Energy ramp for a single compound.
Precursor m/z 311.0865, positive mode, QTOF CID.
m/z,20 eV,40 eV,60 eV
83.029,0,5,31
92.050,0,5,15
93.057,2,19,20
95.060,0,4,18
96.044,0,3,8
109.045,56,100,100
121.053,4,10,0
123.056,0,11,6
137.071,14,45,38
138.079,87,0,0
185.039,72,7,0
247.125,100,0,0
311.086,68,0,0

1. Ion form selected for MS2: [M+H]+
2. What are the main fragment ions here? 137.071 C7H9N2O+, 109.045 C7H6F+, 95.060 C5H7N2+, 93.057 C6H7N+, 92.050 C6H6N+
3. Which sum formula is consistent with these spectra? C14H15FN2O3S
4. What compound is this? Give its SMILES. COc1ccc(C)nc1NS(=O)(=O)Cc1cccc(F)c1
